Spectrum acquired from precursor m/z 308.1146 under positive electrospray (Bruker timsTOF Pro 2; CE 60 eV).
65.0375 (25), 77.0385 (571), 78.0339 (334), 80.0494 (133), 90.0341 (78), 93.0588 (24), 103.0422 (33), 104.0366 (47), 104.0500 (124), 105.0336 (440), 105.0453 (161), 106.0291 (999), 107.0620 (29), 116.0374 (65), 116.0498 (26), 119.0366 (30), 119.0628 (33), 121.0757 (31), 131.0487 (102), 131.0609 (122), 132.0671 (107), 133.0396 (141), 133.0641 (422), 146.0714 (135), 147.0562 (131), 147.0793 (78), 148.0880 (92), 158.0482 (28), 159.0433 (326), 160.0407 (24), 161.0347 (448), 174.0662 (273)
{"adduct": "[M+H]+", "formula": "C16H13N5O2", "precursor_ion": "C16H14N5O2+", "groups": "amide, benzene ring, furan, pyrazole", "name": "5-(furan-2-yl)-N-(1-methyl-1H-indazol-6-yl)-1H-pyrazole-3-carboxamide", "smiles": "Cn1ncc2ccc(NC(=O)c3cc(-c4ccco4)[nH]n3)cc21"}
